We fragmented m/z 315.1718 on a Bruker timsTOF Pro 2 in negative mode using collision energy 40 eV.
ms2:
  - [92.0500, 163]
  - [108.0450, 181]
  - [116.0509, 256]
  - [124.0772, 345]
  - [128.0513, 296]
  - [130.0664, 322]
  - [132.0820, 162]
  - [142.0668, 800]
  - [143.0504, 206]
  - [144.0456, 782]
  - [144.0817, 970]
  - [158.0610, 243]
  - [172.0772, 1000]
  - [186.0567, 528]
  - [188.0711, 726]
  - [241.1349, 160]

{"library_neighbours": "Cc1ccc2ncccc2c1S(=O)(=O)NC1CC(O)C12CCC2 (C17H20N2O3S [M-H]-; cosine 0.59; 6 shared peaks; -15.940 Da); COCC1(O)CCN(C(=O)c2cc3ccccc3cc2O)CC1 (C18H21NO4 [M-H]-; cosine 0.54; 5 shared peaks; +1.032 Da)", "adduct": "[M-H]-", "formula": "C18H24N2O3", "rdbe": "8", "smiles": "c1cccc2c1N(CC(=O)N1CCC(C)CC1)CC2CC(=O)O"}
